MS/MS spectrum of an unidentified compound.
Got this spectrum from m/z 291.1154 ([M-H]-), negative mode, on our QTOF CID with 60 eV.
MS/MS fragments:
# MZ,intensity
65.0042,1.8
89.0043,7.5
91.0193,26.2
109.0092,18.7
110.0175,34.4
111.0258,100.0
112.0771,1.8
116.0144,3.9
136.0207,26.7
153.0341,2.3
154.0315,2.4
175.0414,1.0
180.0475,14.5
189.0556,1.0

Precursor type [M-H]-; M(neutral) = 291.1154 + 1.0073 = 292.1227 Da.
Neutral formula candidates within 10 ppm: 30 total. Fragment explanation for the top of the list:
C15H17FN2O3 +1.2 ppm, 100%
C11H16N8S +2.8 ppm, 98%
C18H16N2O2 +5.1 ppm, 100%
C8H14F2N8O2 +6.5 ppm, 98%
No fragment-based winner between C15H17FN2O3 and C18H16N2O2; C15H17FN2O3 is assigned (+1.2 ppm, RDBE 8).
Observed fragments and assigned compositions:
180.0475 C9H7FNO2-, loss of C6H9NO
136.0207 C7H3FNO-, loss of C8H13NO2
116.0144 C7H2NO-, loss of C8H14FNO2
111.0258 C6H4FO-, loss of C9H12N2O2
110.0175 C6H3FO-, loss of C9H13N2O2
109.0092 C6H2FO-, loss of C9H14N2O2
91.0193 C6H3O-, loss of C9H13FN2O2
Putative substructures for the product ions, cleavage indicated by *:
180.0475 *C(C)NC(=O)c1ccc(F)cc1O
136.0207 *NC(=O)c1ccc(F)cc1*
111.0258 *c1ccc(F)cc1O
110.0175 *c1ccc(F)cc1O
Record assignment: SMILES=O=C(NC(C)Cc1c(C)noc1C)c1ccc(F)cc1O; formula=C15H17FN2O3
